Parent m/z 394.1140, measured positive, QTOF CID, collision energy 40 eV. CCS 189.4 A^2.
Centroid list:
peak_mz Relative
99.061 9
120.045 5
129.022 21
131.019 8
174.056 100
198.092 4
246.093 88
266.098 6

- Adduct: [M+H]+
- Molecular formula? C19H18ClF2N3O2
- Give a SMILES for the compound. C1CC(F)(F)CCC1C(=O)Nc1ccccc1C(=O)Nc1ccc(Cl)cn1
